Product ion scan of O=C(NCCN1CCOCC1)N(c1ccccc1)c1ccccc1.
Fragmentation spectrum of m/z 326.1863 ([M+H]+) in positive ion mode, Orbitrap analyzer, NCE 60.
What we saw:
> [65.038 4] (C5H5+)
> [93.033 8]
> [114.091 10] (C6H12NO+)
> [157.097 7] (C7H13N2O2+)
> [167.072 5] (C12H9N+)
> [168.081 100] (C12H10N+)
> [195.092 10] (C13H11N2+)
> [196.076 35] (C13H10NO+)
> [239.118 59] (C15H15N2O+)
